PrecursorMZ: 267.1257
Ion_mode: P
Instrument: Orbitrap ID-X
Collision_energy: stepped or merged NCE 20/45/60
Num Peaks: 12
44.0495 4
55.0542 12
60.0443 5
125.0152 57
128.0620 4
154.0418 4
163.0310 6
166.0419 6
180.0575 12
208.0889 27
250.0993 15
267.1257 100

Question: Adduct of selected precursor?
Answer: [M+H]+
Question: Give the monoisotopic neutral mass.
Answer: 266.1186
Question: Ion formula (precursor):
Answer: C14H20ClN2O+
Question: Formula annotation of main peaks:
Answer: 250.0993 C14H17ClNO+, 208.0889 C12H15ClN+, 125.0152 C7H6Cl+
Question: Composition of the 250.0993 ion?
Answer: C14H17ClNO+
Question: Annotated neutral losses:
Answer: H3N (ammonia) to 250.0993
Question: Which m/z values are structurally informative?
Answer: 125.0152 = chlorobenzyl
Question: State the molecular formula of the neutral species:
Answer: C14H19ClN2O
Question: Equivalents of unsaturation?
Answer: 6
Question: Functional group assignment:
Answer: amide, secondary amine, benzene ring, piperidine, aryl chloride
Question: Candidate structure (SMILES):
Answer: CC(=O)NC1CCNC(Cc2ccc(Cl)cc2)C1
